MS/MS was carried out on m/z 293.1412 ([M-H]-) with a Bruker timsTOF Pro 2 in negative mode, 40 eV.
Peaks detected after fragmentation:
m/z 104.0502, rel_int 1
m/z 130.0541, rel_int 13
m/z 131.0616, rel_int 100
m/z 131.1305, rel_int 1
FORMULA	C17H18N4O
FRAGMENTS	131.0616 C8H7N2-, 130.0541 C8H6N2-
RDBE	11
SMILES	Cc1ccc2[nH]nc(C(=O)Nc3ccccc3N(C)C)c2c1
NAME	N-[2-(dimethylamino)phenyl]-5-methyl-1H-indazole-3-carboxamide
